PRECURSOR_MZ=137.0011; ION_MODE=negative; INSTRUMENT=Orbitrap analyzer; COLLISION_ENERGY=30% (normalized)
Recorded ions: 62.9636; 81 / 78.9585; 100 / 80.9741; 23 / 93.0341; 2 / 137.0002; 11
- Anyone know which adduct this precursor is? [M-H]-
- Calc. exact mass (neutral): 138.0082
- Annotated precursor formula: C3H6O4P-
- Major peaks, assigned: 80.9741 H2O3P-, 78.9585 O3P-, 62.9636 O2P-
- Composition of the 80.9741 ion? H2O3P-
- Which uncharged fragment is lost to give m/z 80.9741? C3H4O
- Class-specific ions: 78.9585 = metaphosphate
- Which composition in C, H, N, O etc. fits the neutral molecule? C3H7O4P
- Unsaturation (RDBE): 1
- Which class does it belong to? Organic phosphonic acids and derivatives / Organic phosphonic acids
- Identify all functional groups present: epoxide
- Title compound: Fosfomycin
- Structure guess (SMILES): C1(C)OC1P(=O)(O)O
